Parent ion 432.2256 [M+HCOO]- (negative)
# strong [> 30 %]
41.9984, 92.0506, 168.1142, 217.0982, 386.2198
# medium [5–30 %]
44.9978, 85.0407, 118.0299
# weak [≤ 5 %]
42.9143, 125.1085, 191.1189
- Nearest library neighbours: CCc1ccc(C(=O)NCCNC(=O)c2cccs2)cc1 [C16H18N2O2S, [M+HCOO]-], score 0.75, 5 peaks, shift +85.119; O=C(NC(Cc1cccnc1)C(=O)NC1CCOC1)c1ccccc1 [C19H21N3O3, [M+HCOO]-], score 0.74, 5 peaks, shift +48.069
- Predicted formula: C20H29N5O3
- Mass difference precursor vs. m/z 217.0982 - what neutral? C9H17N3O3
- What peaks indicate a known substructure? 41.9984 = cyanate
- Structure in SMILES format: CC(C)(C)NC(=O)c1cccc(NC(=O)N2CCC(N3CCNC3=O)CC2)c1
- Instrument: Orbitrap ID-X, MSn scans merged into one pseudo-MS2
- Collision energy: stepped or merged NCE 15/20/40/60
